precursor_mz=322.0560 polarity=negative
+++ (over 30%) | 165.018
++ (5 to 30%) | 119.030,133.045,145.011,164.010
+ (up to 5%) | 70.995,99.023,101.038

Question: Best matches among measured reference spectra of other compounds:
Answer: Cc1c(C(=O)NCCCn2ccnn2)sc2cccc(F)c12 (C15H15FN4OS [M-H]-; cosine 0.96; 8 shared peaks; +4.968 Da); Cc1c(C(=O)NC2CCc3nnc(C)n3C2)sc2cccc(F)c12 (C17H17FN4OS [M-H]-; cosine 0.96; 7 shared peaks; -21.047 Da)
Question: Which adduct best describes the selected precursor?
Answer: [M-H]-
Question: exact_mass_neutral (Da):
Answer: 323.0628
Question: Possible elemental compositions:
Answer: C15H14FNO4S (+1.6 ppm), C10H14F5NO3S (+5.6 ppm), C9H14ClF4N3O3 (-8.4 ppm), C11H10FN7O2S (+9.9 ppm); 76 CHNOPSFCl formulas within 10 ppm
Question: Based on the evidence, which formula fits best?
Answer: C15H14FNO4S
Question: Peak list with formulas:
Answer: 165.018 C9H6FS-, 164.010 C9H5FS-, 145.011 C9H5S-
Question: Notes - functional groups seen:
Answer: carboxylic acid; amide; benzene ring; morpholine; thiophene; aryl fluoride
Question: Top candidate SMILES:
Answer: Cc1c(C(=O)N2CCOCC2C(=O)O)sc2cccc(F)c12
Question: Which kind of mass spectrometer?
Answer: Bruker timsTOF Pro 2
Question: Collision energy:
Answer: 60 eV
Question: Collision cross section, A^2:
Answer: 249.0
